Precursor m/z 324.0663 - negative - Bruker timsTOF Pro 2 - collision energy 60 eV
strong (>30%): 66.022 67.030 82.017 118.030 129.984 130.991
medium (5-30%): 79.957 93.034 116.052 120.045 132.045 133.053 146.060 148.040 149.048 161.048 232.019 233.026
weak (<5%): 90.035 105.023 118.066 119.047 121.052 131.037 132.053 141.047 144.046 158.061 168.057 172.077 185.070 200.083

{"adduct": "[M-H]-", "formula": "C13H15N3O5S", "smiles": "COc1ccc(CCC(=O)O)cc1NS(=O)(=O)c1cn[nH]c1"}
